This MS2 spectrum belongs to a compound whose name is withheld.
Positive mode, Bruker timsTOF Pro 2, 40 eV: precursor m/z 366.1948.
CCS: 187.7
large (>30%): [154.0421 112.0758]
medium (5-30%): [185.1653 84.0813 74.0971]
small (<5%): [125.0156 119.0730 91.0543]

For [M+H]+ the neutral molecule weighs 366.1948 - 1.0073 = 365.1875.
43 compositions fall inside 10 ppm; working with C19H28ClN3O2 (+1.4 ppm; RDBE 7).
Top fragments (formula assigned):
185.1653 C10H21N2O+, loss of C9H8ClNO
154.0421 C8H9ClN+, loss of C11H20N2O2
112.0758 C6H10NO+, loss of C13H19ClN2O
84.0813 C5H10N+, loss of C14H19ClN2O2; tetrahydropyridinium (piperidine type)
74.0971 C4H12N+, loss of C15H17ClN2O2
Substructures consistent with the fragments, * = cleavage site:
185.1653 *N1CCC(C(=O)N(C)C(C)C)CC1
154.0421 *CNc1ccc(Cl)cc1C
84.0813 *C1CCN(*)CC1
74.0971 *N(C)C(C)C
Final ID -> Cc1cc(Cl)ccc1NCC(=O)N1CCC(C(=O)N(C)C(C)C)CC1 | C19H28ClN3O2
